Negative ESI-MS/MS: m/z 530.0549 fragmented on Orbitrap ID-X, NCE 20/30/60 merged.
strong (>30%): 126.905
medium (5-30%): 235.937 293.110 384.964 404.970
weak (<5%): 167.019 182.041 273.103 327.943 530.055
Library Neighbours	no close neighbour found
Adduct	[M-H]-
Formula	C21H21F3IN3O2
Diagnostic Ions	126.905 = iodide
Smiles	O=C(c1ccc(F)c(F)c1Nc1ccc(I)cc1F)N1CC(O)(C2CCCCN2)C1
Name	Cobimetinib
